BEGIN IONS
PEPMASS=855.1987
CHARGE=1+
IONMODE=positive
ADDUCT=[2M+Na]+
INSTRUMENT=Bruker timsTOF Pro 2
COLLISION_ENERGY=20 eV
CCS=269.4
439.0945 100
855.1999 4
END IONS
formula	C20H20N2O6S
